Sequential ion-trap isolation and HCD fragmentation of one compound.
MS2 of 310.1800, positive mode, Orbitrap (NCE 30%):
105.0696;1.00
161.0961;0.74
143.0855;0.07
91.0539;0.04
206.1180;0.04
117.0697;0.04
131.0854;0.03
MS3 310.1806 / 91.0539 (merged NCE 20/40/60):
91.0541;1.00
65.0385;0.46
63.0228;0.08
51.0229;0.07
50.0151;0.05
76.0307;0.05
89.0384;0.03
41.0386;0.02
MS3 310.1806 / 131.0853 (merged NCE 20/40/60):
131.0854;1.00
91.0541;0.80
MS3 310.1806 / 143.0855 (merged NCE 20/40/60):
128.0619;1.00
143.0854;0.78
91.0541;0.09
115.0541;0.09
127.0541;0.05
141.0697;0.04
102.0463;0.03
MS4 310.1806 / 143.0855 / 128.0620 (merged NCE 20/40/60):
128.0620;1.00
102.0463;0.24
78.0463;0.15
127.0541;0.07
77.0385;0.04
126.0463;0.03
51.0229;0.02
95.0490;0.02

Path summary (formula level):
C20H24NO2+, minus C13H17NO2 gives C7H7+
C20H24NO2+, minus C10H13NO2 gives C10H11+
C20H24NO2+, minus C9H13NO2 gives C11H11+, minus CH3 gives C10H8+
Ionized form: [M+H]+. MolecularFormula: C20H23NO2. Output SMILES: CC(NC(=O)C1(c2ccccc2)CCOCC1)c1ccccc1. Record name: 4-phenyl-N-(1-phenylethyl)tetrahydro-2H-pyran-4-carboxamide.
